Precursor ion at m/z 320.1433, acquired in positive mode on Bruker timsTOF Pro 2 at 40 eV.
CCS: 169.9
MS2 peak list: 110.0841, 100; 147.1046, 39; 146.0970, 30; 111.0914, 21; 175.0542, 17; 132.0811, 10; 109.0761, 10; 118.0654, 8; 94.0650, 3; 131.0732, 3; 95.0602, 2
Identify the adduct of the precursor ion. [M+H]+. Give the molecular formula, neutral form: C16H21N3O2S. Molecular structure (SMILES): Cc1nn(C)c(C)c1S(=O)(=O)N1CC(C)Cc2ccccc21.
